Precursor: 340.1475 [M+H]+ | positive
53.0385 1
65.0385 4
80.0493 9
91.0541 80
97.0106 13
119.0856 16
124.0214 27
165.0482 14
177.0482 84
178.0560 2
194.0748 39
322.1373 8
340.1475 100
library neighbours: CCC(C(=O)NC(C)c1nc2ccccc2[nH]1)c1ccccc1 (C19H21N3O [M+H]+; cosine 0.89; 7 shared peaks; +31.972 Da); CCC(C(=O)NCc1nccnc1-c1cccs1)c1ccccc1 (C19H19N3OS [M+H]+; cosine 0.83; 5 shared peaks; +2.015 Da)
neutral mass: 339.1405
formula: C19H21N3OS
fragments: 194.0748 C9H12N3S+; 177.0482 C9H9N2S+; 91.0541 C7H7+
smiles: CCC(C(=O)NCCc1ncc(-c2cccs2)[nH]1)c1ccccc1
instrument: Orbitrap ID-X, MSn scans merged into one pseudo-MS2
collision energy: merged NCE 20/40/45/60
